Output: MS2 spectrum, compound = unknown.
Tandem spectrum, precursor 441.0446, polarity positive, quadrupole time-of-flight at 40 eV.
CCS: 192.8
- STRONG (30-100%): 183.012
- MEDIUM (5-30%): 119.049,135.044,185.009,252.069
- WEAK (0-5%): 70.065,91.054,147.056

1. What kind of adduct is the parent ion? [M+H]+
2. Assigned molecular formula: C19H18Cl2N2O4S
3. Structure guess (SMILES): c1(Cl)ccc(Cl)cc1NC(=O)C1CCCN1S(=O)(=O)c1ccc2c(c1)CCO2
